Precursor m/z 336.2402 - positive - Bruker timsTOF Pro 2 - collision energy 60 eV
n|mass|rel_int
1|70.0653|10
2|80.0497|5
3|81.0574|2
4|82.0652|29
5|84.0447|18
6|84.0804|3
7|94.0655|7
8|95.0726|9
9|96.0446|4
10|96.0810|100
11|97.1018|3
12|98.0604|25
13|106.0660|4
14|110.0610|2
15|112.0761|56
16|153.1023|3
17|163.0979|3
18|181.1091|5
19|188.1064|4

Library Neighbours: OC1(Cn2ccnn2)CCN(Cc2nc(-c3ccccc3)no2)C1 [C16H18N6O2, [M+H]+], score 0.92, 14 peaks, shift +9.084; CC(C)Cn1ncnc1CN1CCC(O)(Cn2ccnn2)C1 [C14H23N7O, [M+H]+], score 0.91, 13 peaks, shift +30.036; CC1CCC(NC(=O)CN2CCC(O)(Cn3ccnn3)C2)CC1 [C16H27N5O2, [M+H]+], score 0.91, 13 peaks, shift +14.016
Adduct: [M+H]+
Formula: C17H29N5O2
Fragments: 112.0761 C6H10NO+, 96.0810 C6H10N+, 82.0652 C5H8N+
Name: N-(cyclohexylmethyl)-3-{3-hydroxy-3-[(1H-1,2,3-triazol-1-yl)methyl]pyrrolidin-1-yl}propanamide
Smiles: O=C(CCN1CCC(O)(Cn2ccnn2)C1)NCC1CCCCC1
